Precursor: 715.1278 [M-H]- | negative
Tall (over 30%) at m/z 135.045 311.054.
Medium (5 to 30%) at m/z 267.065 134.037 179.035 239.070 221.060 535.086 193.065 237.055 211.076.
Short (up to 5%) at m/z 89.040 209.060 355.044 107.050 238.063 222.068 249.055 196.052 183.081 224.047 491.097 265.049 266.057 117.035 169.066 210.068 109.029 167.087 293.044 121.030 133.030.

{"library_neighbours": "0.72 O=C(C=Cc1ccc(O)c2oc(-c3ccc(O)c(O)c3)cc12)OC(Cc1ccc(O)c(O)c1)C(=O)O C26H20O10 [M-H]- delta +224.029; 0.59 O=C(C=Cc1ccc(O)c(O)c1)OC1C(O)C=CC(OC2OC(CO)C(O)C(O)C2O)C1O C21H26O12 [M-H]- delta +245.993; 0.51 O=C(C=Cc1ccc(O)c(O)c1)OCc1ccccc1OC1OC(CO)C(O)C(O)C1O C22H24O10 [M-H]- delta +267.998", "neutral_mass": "716.1377", "formula": "C36H28O16", "fragments": "311.054 C17H11O6-, 267.065 C16H11O4-, 179.035 C9H7O4-, 135.045 C8H7O2-, 134.037 C8H6O2-", "np_class": "Shikimates and Phenylpropanoids / Lignans / Neolignans", "smiles": "O=C(C=Cc1cc(O)c2oc(-c3ccc(O)c(O)c3)c(C(=O)OC(Cc3ccc(O)c(O)c3)C(=O)O)c2c1)OC(Cc1ccc(O)c(O)c1)C(=O)O", "name": "Schizotenuin A", "reported_from": "Lycopus lucidus, Lycopus asper", "instrument": "Orbitrap ID-X, MSn scans merged into one pseudo-MS2", "collision_energy": "NCE 20/30/40/60 merged"}
